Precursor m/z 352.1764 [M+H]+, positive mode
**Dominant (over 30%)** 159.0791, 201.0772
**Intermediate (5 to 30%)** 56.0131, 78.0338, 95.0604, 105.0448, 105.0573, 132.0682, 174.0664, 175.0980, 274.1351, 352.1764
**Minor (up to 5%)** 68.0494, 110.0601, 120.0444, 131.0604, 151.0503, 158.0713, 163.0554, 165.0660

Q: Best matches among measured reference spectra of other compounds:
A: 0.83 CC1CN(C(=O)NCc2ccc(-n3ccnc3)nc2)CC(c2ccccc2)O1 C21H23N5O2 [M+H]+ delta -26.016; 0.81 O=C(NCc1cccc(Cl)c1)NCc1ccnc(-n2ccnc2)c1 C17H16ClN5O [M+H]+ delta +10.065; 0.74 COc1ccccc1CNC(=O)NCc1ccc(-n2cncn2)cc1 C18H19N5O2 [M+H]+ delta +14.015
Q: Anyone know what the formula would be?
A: C19H21N5O2
Q: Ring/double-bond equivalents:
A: 12
Q: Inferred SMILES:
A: COc1cccc(CCNC(=O)NCc2ccc(-n3ccnc3)nc2)c1
Q: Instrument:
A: Orbitrap ID-X, MSn scans merged into one pseudo-MS2
Q: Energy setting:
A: merged NCE 20/40/45/60
